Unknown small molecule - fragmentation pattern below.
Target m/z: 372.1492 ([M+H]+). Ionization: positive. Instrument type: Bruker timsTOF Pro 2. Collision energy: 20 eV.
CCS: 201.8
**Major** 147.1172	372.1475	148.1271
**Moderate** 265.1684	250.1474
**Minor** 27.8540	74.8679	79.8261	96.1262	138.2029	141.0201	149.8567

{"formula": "C18H21N5O2S", "name": "2,3,4,5,6-pentamethyl-N-[3-(1H-1,2,3,4-tetrazol-5-yl)phenyl]benzene-1-sulfonamide", "smiles": "c1cc(NS(=O)(=O)c2c(C)c(C)c(C)c(C)c2C)cc(-c2nnn[nH]2)c1"}
